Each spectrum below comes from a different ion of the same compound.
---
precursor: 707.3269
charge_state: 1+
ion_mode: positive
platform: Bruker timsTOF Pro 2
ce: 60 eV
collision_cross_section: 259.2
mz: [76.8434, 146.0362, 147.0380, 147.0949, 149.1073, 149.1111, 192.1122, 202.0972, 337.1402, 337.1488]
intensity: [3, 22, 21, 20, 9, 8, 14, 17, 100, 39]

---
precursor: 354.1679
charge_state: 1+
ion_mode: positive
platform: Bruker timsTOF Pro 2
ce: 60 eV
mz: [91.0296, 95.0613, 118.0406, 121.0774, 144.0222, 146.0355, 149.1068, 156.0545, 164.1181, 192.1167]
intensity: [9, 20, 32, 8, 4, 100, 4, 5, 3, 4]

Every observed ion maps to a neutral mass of 353.1598 from 707.3269 as [2M+H]+; 353.1606 from 354.1679 as [M+H]+.
formula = C17H19N7O2
fragments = from the [M+H]+ precursor, 146.0355 C7H4N3O+, 121.0774 C7H9N2+, 118.0406 C6H4N3+, 95.0613 C5H7N2+, 91.0296 C5H3N2+
smiles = c1nn(C)cc1C1CCCCN1C(=O)c1ccnc2c(C(N)=O)cnn12
